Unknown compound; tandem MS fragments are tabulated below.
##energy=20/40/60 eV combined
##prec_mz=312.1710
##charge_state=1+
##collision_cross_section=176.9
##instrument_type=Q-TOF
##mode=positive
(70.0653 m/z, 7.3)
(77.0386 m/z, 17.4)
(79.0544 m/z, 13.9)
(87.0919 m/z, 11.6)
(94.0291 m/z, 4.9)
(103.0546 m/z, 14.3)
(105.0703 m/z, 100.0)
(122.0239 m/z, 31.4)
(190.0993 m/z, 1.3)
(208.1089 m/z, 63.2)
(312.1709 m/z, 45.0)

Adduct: [M+H]+
Precursor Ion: C18H22N3O2+
Diagnostic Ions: 77.0386 = phenyl; 70.0653 = pyrrolinium (proline/pyrrolidine immonium)
Formula: C18H21N3O2
Rdbe: 10
Smiles: CC(c1ccccc1)N1CCC(NC(=O)c2ccc(O)nc2)C1
Name: 6-hydroxy-N-[1-(1-phenylethyl)pyrrolidin-3-yl]pyridine-3-carboxamide
